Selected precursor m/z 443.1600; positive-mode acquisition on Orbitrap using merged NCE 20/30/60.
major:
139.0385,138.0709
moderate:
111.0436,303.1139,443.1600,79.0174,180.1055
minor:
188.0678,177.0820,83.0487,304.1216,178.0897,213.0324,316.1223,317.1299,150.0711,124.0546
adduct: [M+H]+
neutral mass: 442.1540
fragments: 303.1139 C16H16FN2O3+, 139.0385 C7H7O3+, 138.0709 C8H9FN+, 111.0436 C6H7O2+, 79.0174 C5H3O+
formula: C23H23FN2O6
groups: ester; methoxy; tertiary amine; aniline nitrogen; benzene ring; piperazine; furan
smiles: COC(=O)c1ccc(COc2coc(CN3CCN(c4ccccc4F)CC3)cc2=O)o1
